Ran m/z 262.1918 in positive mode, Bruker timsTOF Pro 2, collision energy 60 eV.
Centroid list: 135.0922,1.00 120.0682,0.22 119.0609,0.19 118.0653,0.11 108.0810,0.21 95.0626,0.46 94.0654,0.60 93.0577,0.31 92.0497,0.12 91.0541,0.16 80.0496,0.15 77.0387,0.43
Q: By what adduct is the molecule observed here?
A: [M+H]+
Q: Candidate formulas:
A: C15H23N3O (+1.6 ppm), C12H24FN3O2 (-2.8 ppm), C13H28NO2P (-4.8 ppm), C14H28ClNO (-5.4 ppm), C8H20FN9 (+7.5 ppm)
Q: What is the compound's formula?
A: C15H23N3O
Q: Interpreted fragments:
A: 135.0922 C8H11N2+, 95.0626 C5H7N2+, 94.0654 C6H8N+
Q: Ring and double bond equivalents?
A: 6
Q: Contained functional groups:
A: amide, pyrazole
Q: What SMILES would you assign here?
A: N(CC1CCCC1)C(=O)C1CCc2[nH]nc(C)c2C1
